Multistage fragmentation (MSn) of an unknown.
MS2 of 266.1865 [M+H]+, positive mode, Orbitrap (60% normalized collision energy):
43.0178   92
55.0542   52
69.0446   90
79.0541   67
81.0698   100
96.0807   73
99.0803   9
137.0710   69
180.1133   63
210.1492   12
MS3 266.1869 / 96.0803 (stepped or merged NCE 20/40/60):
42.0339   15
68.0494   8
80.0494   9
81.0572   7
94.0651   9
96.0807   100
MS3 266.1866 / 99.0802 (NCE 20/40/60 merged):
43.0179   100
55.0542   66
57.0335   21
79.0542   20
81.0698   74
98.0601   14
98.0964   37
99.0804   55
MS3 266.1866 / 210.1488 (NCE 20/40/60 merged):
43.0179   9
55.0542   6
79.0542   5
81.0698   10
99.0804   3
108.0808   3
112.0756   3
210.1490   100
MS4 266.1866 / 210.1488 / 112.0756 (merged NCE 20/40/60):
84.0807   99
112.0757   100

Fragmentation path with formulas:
C14H24N3O2+, minus C8H14N2O2 gives C6H10N+
C14H24N3O2+, minus C8H13N3O gives C6H11O+
C14H24N3O2+, minus C2H4N2 gives C12H20NO2+, minus C6H10O gives C6H10NO+
FORMULA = C14H23N3O2
SMILES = Cc1noc(C2CCN(CC3CCCCO3)CC2)n1
